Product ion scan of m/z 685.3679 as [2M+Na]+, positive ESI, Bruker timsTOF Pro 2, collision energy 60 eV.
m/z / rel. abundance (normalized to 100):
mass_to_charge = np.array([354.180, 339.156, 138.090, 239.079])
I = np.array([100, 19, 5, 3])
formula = C18H25N3O3
smiles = COc1cccc2[nH]cc(CCNC(=O)N(C)CC3CCCO3)c12
name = 3-[2-(4-methoxy-1H-indol-3-yl)ethyl]-1-methyl-1-[(oxolan-2-yl)methyl]urea
